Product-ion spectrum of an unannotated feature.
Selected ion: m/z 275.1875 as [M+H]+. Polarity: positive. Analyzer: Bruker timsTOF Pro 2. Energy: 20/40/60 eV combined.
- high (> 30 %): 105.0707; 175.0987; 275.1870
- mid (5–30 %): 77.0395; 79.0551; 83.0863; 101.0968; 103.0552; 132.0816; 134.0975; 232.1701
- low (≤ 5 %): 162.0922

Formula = C15H22N4O
Smiles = Cc1ccc(Cc2nnn(CC(O)C(C)(C)C)n2)cc1
